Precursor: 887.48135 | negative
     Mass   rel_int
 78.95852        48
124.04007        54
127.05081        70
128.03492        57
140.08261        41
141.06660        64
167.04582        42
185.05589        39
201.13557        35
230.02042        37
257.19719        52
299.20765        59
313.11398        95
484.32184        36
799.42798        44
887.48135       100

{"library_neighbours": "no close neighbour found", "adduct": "[M-H]-", "neutral_mass": "888.4916", "formula": "C38H68N10O14", "smiles": "CC(=O)NC(CC(C)C)C(=O)NC(CCCCN)C(=O)NC(CCCCN)C(=O)NC(C(=O)NC(CCC(=O)O)C(=O)NC(C(=O)NC(CCC(N)=O)C(=O)O)C(C)O)C(C)O", "instrument": "Orbitrap ID-X, MSn scans merged into one pseudo-MS2", "collision_energy": "merged NCE 20/30/40/60"}
